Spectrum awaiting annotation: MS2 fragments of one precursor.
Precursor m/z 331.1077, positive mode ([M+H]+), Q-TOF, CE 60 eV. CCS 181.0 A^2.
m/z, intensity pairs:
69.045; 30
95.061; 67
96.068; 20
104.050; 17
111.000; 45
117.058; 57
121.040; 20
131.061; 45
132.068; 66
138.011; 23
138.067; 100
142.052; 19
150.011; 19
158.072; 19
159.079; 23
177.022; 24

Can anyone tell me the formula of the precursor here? C15H16ClN6O+
Label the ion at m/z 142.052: C9H6N2+
Write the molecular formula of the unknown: C15H15ClN6O
Structure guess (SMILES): Cc1n[nH]c(C)c1NC(=O)Nc1ccn(-c2ccccc2Cl)n1
